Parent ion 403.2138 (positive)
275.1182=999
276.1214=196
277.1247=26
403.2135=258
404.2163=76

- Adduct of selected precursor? [M+H]+
- Molecule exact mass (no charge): 402.2056
- Neutral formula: C24H26N4O2
- Formula, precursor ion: C24H27N4O2+
- For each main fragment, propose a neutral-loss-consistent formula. 275.1182 C18H15N2O+
- Structure, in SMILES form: c1c(C)ccc(-c2nn(-c3ccccc3)cc2C(=O)N2CCC(C(N)=O)CC2)c1C
- Instrument: Bruker timsTOF Pro 2
- Energy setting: 20 eV
- Collision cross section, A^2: 205.7
